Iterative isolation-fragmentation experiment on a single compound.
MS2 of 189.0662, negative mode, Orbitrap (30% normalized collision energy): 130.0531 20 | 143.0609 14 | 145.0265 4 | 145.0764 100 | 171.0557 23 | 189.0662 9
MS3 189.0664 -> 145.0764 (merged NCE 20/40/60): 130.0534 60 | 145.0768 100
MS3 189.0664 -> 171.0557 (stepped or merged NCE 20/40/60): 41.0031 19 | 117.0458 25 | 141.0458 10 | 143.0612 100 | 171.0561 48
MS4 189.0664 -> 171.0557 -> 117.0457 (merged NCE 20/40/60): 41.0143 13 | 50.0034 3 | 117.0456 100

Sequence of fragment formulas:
C10H9N2O2- -(CO2)-> C9H9N2-
C10H9N2O2- -(H2O)-> C10H7N2O- -(C3H2O)-> C7H5N2-
- Precursor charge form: [M-H]-
- Molecular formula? C10H10N2O2
- What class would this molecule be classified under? Benzimidazoles
- Compound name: Procodazole
- Propose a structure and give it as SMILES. O=C(O)CCc1nc2ccccc2[nH]1
